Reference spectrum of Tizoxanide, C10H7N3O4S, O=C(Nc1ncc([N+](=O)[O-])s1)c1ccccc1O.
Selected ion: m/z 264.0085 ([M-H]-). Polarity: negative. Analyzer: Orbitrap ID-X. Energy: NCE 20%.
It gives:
45.993 4
57.975 3
113.989 16
143.987 40
189.996 18
217.007 100
234.009 10
264.007 42
